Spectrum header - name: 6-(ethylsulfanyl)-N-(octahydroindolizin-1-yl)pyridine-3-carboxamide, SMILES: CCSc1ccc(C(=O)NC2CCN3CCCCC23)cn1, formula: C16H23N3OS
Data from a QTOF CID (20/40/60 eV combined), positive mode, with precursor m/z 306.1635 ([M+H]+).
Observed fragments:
{"data": [[82.995,7],[96.081,17,"C6H10N+"],[105.058,8,"C7H7N+"],[110.006,34,"C5H4NS+"],[124.113,35,"C8H14N+"],[138.001,32,"C6H4NOS+"],[166.033,74,"C8H8NOS+"],[306.164,100,"C16H24N3OS+"]]}
Ion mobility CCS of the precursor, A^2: 179.3
